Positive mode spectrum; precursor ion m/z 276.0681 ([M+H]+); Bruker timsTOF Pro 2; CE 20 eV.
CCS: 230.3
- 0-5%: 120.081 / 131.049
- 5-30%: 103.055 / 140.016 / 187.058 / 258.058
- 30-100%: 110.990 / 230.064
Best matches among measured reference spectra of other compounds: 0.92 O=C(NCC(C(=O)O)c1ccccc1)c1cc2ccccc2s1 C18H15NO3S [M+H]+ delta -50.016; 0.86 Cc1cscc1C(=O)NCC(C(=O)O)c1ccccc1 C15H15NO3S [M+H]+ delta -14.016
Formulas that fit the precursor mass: C12H15F2NS2 (-2.1 ppm), C14H13NO3S (-2.9 ppm), C7H18NO6PS (+5.7 ppm), C10H15ClN3O2P (+6.5 ppm), C10H9N7OS (+6.9 ppm); 34 CHNOPSFCl formulas within 10 ppm
What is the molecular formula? C14H13NO3S
Which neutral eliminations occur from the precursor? H2O (water) to 258.058; CH2O2 (formic acid (or H2O + CO)) to 230.064
Functional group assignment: carboxylic acid, amide, benzene ring, thiophene
Canonical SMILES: O=C(NCC(C(=O)O)c1ccccc1)c1cccs1
